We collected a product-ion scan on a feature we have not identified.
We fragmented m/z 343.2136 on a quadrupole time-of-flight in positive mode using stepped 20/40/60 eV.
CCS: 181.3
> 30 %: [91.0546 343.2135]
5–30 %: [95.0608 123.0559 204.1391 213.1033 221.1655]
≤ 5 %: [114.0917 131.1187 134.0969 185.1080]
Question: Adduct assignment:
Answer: [M+H]+
Question: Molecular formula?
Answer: C19H26N4O2
Question: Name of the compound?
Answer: N-[(4-benzyl-1,4-oxazepan-2-yl)methyl]-2-(5-methyl-1H-pyrazol-3-yl)acetamide
Question: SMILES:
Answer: Cc1cc(CC(=O)NCC2CN(Cc3ccccc3)CCCO2)n[nH]1
